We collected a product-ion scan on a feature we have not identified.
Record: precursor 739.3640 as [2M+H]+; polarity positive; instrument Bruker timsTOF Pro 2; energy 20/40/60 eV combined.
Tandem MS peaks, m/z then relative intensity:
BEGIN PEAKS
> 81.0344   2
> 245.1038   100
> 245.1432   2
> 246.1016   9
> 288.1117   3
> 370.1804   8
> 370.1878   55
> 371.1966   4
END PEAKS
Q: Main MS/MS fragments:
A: 370.1878 C19H24N5O3+; 245.1038 C12H13N4O2+
Q: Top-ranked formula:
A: C19H23N5O3
Q: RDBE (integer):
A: 11
Q: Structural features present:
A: nitrile, urea, piperazine, furan
Q: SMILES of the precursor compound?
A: CC1CCCC1NC(=O)N1CCN(c2oc(-c3ccco3)nc2C#N)CC1
Q: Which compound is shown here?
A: 4-[4-cyano-2-(furan-2-yl)-1,3-oxazol-5-yl]-N-(2-methylcyclopentyl)piperazine-1-carboxamide
